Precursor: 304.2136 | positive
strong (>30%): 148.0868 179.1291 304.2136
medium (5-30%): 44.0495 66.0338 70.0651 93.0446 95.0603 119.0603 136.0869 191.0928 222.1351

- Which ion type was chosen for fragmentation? [M+H]+
- Formulas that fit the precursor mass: C16H25N5O (+1.4 ppm), C13H26FN5O2 (-2.4 ppm), C14H30N3O2P (-4.1 ppm), C15H30ClN3O (-4.7 ppm); 5 CHNOPSFCl formulas within 5 ppm
- Empirical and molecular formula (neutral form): C16H25N5O
- What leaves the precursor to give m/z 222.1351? C6H10
- Identify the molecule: 1-cyclohexyl-3-methyl-3-[1-(6-methylpyridazin-3-yl)azetidin-3-yl]urea
- Tentative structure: C1(N(C)C(=O)NC2CCCCC2)CN(c2ccc(C)nn2)C1
- MS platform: Orbitrap ID-X, MSn scans merged into one pseudo-MS2
- Which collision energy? stepped or merged NCE 20/30/40/60
